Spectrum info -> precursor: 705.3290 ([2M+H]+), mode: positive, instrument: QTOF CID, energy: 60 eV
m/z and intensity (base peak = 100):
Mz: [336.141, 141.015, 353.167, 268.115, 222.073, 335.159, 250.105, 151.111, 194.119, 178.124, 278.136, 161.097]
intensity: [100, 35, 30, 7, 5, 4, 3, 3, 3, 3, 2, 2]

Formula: C18H22F2N2O3
Smiles: C1CC(CC2OCCC2C(N)=O)CCN1C(=O)c1cc(F)ccc1F
